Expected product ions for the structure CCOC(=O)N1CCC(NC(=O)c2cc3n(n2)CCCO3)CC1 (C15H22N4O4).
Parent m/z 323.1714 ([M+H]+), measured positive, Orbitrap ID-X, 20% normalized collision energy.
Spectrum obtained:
```
84.081 = 46
128.071 = 18
150.066 = 15
156.102 = 26
169.061 = 38
233.140 = 61
277.130 = 100
323.172 = 51
```
